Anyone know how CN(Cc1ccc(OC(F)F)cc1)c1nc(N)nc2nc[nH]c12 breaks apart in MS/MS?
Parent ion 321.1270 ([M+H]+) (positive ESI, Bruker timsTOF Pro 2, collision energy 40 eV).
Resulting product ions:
strong (>30%): 107.0497 157.0466
medium (5-30%): 163.0734 321.1294
weak (<5%): 134.0467 254.1285 253.1197 177.0892 135.0533 121.0510 77.0387
Ion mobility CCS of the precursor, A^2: 172.7
